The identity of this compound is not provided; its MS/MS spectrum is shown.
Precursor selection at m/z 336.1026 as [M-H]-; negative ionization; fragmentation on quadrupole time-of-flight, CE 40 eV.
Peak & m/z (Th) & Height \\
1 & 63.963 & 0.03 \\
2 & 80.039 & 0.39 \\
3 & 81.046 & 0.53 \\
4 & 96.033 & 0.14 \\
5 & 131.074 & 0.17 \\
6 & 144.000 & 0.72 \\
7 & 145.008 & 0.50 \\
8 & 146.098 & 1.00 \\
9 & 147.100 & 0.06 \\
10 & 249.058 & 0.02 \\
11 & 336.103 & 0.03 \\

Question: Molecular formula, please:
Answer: C15H19N3O4S
Question: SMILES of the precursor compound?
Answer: CCC(Cc1ccc(NS(=O)(=O)c2cn[nH]c2C)cc1)C(=O)O
